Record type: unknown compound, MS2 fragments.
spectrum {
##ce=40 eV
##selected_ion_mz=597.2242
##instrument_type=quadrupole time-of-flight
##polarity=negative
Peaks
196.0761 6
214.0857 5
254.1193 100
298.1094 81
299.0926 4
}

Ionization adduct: [2M-H]-. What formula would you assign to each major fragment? 298.1094 C17H16NO4-; 254.1193 C16H16NO2-; 214.0857 C13H12NO2-; 196.0761 C13H10NO-. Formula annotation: C17H17NO4. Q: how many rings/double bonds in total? 10. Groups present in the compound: carboxylic acid; amide; benzene ring; morpholine. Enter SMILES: O=C(O)CC1COCCN1C(=O)c1cccc2ccccc12.
